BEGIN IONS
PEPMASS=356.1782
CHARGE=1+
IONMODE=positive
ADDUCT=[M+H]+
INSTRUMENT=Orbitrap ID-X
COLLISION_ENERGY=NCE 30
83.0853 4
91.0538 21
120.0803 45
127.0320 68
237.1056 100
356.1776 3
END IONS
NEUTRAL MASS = 355.1718
CANDIDATE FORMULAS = C15H25F4N3S (+1.1 ppm), C13H22FN9S (+1.8 ppm), C20H25N3OS (-2.6 ppm), C20H22FN3O2 (+3.7 ppm); 24 CHNOPSFCl formulas within 5 ppm
FORMULA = C20H25N3OS
PRECURSOR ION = C20H26N3OS+
FRAGMENTS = 237.1056 C12H17N2OS+, 127.0320 C5H7N2S+, 120.0803 C8H10N+, 91.0538 C7H7+, 83.0853 C6H11+
DIAGNOSTIC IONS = 91.0538 = benzyl/tropylium
SMILES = O=C(Nc1nc2c(s1)CN(Cc1ccccc1)CC2)C1CCCCC1
NAME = N-{5-BENZYL-4H,5H,6H,7H-[1,3]THIAZOLO[5,4-C]PYRIDIN-2-YL}CYCLOHEXANECARBOXAMIDE
